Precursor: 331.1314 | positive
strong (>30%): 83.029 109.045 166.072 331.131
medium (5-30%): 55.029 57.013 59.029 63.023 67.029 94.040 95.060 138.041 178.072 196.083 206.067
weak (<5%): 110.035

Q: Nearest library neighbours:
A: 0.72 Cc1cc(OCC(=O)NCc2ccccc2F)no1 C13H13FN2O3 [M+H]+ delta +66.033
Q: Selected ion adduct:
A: [M+H]+
Q: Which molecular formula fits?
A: C15H15FN6O2
Q: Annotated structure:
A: CCn1nnc2c(=O)n(CC(=O)NCc3ccc(F)cc3)cnc21
Q: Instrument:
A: Orbitrap ID-X, MSn scans merged into one pseudo-MS2
Q: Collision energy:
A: NCE 20/30/40/60 merged
